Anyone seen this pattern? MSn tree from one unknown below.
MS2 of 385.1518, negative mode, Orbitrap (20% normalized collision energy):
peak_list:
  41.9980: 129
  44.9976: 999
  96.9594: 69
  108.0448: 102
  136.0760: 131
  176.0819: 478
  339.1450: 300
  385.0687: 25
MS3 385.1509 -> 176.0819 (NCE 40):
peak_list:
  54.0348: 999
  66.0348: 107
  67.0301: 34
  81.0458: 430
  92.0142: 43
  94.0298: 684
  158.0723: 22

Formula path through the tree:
C19H21N4O5- -(C10H11NO4)-> C9H10N3O-
Question: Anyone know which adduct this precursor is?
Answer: [M+HCOO]-
Question: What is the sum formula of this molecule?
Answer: C18H20N4O3
Question: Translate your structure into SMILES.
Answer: CCOc1ccccc1NC(=O)NCc1ccc(-c2ccnn2C)o1
